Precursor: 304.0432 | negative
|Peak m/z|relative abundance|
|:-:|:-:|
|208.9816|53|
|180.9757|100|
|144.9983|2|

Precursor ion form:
[M-H]-
Formulas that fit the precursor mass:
C13H12ClN5S (+0.9 ppm), C8H17FNO6PS (+2.1 ppm), C7H17Cl2N5O2S (+8.1 ppm), C8H14F3N3O2S2 (+8.3 ppm), C9H14ClF2NO6 (+8.9 ppm); 63 CHNOPSFCl formulas within 10 ppm
Determine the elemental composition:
C13H12ClN5S
Annotated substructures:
thioether; benzene ring; imidazole; aryl chloride
Structure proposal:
Cn1ccnc1CSc1nnc(-c2ccc(Cl)cc2)[nH]1
MS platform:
Bruker timsTOF Pro 2
Which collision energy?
40 eV
CCS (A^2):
170.6
